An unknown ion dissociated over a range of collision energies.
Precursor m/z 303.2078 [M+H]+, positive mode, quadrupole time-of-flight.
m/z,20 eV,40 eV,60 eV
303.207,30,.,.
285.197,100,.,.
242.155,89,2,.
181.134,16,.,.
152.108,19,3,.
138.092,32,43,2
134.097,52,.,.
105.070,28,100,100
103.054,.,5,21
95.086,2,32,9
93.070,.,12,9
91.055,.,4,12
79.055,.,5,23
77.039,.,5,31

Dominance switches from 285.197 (C18H25N2O+) to 105.070 (C8H9+) across the collision energy range.
formula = C18H26N2O2
smiles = CC(NC(=O)C1(C2(O)CCN(C)CC2)CC1)c1ccccc1
